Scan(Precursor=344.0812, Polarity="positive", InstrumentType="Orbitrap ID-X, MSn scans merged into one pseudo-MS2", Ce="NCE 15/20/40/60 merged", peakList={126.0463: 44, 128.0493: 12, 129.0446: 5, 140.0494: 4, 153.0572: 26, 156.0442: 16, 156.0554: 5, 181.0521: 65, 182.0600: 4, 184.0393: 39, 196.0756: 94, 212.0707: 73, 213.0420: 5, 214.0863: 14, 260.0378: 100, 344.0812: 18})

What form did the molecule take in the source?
[M+H]+
Assigned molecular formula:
C15H13N5O3S
Assigned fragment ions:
260.0378 C13H10NO3S+; 196.0756 C13H10NO+; 182.0600 C12H8NO+; 181.0521 C12H7NO+; 140.0494 C10H6N+; 126.0463 C10H6+
What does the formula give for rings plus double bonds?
12
Predicted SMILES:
CCN1C(=O)c2cccc3c(S(=O)(=O)Nc4ncn[nH]4)ccc1c23
